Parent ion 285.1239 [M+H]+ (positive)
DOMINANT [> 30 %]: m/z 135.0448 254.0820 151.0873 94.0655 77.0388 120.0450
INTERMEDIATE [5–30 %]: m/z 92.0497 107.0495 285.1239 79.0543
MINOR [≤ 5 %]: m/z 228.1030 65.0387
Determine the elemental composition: C16H16N2O3
Losses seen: CH5N (methylamine) to 254.0820
Class-specific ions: 77.0388 = phenyl
Double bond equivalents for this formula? 10
Can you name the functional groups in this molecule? amide; phenol; benzene ring
Structure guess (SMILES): CNC(=O)c1cccc(NC(=O)c2cc(C)ccc2O)c1
State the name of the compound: 2-hydroxy-5-methyl-N-[3-(methylcarbamoyl)phenyl]benzamide
Instrument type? Bruker timsTOF Pro 2
Energy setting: stepped 20/40/60 eV
CCS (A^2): 171.9
